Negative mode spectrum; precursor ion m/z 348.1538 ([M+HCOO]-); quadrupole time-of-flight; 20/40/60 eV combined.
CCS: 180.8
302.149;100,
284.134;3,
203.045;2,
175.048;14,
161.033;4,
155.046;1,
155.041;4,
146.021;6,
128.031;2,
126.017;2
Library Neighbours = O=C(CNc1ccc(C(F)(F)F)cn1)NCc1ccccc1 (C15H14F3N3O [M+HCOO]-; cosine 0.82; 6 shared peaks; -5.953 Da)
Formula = C14H20F3N3O
Fragments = 302.149 C14H19F3N3O-, 175.048 C7H6F3N2-, 146.021 C6H3F3N-
Smiles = OC(CNc1cccc(C(F)(F)F)n1)CN1CCCCC1
